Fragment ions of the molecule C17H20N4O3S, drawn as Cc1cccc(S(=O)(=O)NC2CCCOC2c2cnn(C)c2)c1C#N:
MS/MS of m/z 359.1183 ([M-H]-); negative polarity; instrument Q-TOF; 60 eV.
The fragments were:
abundant [over 30%]: [116.0511 [C8H6N-] / 131.0616 [C8H7N2-]]
less abundant [5 to 30%]: [63.9633 [O2S-] / 81.0468 [C4H5N2-] / 130.0658 [C9H8N-] / 132.0457 [C8H6NO-] / 157.0750]
Collision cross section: 180.8
